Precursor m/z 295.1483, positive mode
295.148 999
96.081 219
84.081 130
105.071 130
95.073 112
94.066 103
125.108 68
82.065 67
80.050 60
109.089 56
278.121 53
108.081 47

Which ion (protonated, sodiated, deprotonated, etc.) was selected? [M+H]+. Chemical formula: C15H22N2O2S. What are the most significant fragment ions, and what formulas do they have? 105.071 C8H9+, 96.081 C6H10N+, 95.073 C6H9N+, 94.066 C6H8N+, 84.081 C5H10N+. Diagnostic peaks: 84.081 = tetrahydropyridinium (piperidine type). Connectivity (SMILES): CCc1ccccc1S(=O)(=O)N1CCCC2CNCC21. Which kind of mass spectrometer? Bruker timsTOF Pro 2. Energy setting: stepped 20/40/60 eV. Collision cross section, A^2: 166.8.
